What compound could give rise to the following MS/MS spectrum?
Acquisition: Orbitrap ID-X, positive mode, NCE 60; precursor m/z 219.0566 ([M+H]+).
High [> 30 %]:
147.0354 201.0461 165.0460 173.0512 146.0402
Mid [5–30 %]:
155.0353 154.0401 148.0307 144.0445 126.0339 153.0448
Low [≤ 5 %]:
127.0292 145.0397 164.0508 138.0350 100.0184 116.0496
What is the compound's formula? C11H7FN2O2. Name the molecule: 2-fluoro-6-(pyrimidin-2-yl)benzoic acid. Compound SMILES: O=C(O)c1c(F)cccc1-c1ncccn1.
